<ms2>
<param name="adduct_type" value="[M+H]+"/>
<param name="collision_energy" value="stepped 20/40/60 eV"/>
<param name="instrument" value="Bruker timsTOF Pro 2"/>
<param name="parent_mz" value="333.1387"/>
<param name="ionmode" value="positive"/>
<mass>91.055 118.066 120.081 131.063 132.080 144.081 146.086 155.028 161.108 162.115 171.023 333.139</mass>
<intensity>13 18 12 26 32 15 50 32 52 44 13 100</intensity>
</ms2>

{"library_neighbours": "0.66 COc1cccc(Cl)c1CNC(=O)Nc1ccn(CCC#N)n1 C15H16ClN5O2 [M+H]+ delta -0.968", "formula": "C16H20N4O2S", "precursor_ion": "C16H21N4O2S+", "fragments": "162.115 C10H14N2+; 161.108 C10H13N2+; 155.028 C6H7N2OS+; 144.081 C10H10N+; 132.080 C9H10N+; 120.081 C8H10N+; 118.066 C8H8N+; 91.055 C7H7+", "smiles": "CN1CCN(S(=O)(=O)c2cnc3n2CCC3)Cc2ccccc21", "name": "1-methyl-4-{5H,6H,7H-pyrrolo[1,2-a]imidazole-3-sulfonyl}-2,3,4,5-tetrahydro-1H-1,4-benzodiazepine"}
